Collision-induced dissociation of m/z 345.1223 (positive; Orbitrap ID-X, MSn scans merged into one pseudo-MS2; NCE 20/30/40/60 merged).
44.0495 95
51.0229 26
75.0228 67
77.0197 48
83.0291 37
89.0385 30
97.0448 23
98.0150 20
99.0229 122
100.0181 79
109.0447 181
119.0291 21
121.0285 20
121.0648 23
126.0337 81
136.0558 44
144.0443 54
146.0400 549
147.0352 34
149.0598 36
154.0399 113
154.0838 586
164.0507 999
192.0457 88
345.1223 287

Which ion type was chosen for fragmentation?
[M+H]+
Which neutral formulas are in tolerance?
C16H16F4N2O2 (+0.7 ppm), C16H25ClN2S2 (+0.7 ppm), C17H12N8O (+4.7 ppm); 41 CHNOPSFCl formulas within 5 ppm
Composition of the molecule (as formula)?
C16H16F4N2O2
What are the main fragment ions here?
164.0507 C9H7FNO+; 154.0838 C6H11F3N+; 146.0400 C9H5FN+
Equivalents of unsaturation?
8
Assigned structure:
O=C1Nc2ccc(F)cc2C1CC(=O)N1CCCC(C(F)(F)F)C1
